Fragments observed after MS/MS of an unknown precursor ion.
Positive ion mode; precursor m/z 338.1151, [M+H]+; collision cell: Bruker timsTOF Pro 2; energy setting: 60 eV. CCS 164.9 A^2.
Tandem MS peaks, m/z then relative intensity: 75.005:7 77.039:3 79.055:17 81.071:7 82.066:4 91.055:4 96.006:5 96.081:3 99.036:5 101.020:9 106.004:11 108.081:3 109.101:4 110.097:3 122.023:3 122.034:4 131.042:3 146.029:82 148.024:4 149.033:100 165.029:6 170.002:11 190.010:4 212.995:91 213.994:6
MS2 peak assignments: 212.995 C5H4F3N2O2S+, 170.002 C5H4N3O2S+, 149.033 C5H4F3N2+, 82.066 C5H8N+, 81.071 C6H9+
Going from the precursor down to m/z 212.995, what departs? C8H15N
What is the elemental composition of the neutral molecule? C13H18F3N3O2S
Rings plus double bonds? 5
What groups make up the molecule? sulfonamide; pyrazole; trifluoromethyl
SMILES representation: Cn1cc(S(=O)(=O)N2CC(C)(C)C2C2CC2)c(C(F)(F)F)n1
Library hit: 4-[(2-cyclopropyl-3,3-dimethylazetidin-1-yl)sulfonyl]-1-methyl-3-(trifluoromethyl)-1H-pyrazole
